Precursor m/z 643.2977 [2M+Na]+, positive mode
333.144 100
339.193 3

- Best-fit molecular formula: C16H18N6O
- Write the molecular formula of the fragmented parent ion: C32H36N12NaO2+
- MS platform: Bruker timsTOF Pro 2
- Which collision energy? 40 eV
- Collision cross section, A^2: 230.7
